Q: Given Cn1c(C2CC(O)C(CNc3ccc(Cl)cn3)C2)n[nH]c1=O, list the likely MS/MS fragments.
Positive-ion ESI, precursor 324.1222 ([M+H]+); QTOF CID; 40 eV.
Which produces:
[77.039,7] (C6H5+);[79.055,7] (C6H7+);[91.055,3];[94.066,6] (C6H8N+);[100.051,7] (C3H6N3O+);[111.995,8] (C5H3ClN+);[112.051,10] (C4H6N3O+);[121.076,7] (C7H9N2+);[129.022,8] (C5H6ClN2+);[135.092,3] (C8H11N2+);[141.022,73] (C6H6ClN2+);[150.067,14] (C7H8N3O+);[163.075,14];[167.039,2] (C8H8ClN2+);[178.098,100] (C9H12N3O+);[181.053,2] (C9H10ClN2+)
CCS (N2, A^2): 180.3
